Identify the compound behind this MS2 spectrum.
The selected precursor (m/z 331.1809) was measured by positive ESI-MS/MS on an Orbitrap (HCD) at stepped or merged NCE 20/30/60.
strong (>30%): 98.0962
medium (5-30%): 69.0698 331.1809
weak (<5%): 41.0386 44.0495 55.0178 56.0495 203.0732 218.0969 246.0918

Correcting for [M+H]+, the parent compound comes out at 331.1809 - 1.0073 = 330.1736 Da.
Neutral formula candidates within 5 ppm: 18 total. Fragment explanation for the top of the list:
C9H21F3N8O2 -1.0 ppm, 98%
C22H22N2O +1.2 ppm, 100%
C14H23F5N2O +1.7 ppm, 100%
C14H26N4O3S +3.2 ppm, 100%
Tie-break: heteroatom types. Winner C22H22N2O (+1.2 ppm, RDBE 13); runner-up C14H23F5N2O needs more element kinds.
Peak-by-peak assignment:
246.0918 C17H12NO+, loss of C5H11N
98.0962 C6H12N+, loss of C16H11NO
69.0698 C5H9+, loss of C17H14N2O
44.0495 C2H6N+, loss of C20H17NO
Likely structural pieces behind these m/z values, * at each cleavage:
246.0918 *CCc1cc2cc(-c3ccc(C#N)cc3)ccc2o1
98.0962 *CN1CCCC1C
69.0698 *CCCC(*)C
It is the C22H22N2O compound drawn as CC1CCCN1CCc1cc2cc(-c3ccc(C#N)cc3)ccc2o1.
